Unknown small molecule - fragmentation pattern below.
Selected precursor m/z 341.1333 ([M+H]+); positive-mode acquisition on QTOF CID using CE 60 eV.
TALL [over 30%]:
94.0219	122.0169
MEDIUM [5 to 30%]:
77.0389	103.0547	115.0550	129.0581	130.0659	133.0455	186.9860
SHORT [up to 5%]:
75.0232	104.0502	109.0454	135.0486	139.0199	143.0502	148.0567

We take [M+H]+, so the intact neutral weighs 341.1333 - 1.0073 = 340.1260 Da.
69 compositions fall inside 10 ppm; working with C16H21FN2O3S (+1.0 ppm; RDBE 7).
Observed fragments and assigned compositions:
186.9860 C7H4FO3S+, loss of C9H18N2
122.0169 C7H3FO+, loss of C9H19N2O2S
109.0454 C7H6F+, loss of C9H16N2O3S; fluorobenzyl
94.0219 C6H3F+, loss of C10H19N2O3S
77.0389 C6H5+, loss of C10H17FN2O3S; phenyl
Which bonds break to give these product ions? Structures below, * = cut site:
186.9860 *C(=O)c1ccc(F)c(S(*)(=O)=O)c1
122.0169 *C(=O)c1ccc(F)c(*)c1
94.0219 *c1ccc(F)c(*)c1
Formula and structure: C16H21FN2O3S; C=C(C)CN(CC)C(=O)c1ccc(F)c(S(=O)(=O)NC2CC2)c1
